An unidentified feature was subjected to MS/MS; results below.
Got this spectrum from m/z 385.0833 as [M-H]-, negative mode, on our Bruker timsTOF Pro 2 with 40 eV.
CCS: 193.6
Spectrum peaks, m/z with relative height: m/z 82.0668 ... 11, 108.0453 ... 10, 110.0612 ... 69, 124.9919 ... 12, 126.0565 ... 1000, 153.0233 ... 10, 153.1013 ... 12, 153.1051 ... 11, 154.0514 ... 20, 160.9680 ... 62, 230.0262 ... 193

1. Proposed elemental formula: C16H20Cl2N4O3
2. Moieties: carboxylic acid, amide, tertiary amine, pyridine, piperazine, pyrrolidine, aryl chloride
3. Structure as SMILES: O=C(O)C1CCCN1CC(=O)N1CCN(c2ncc(Cl)cc2Cl)CC1
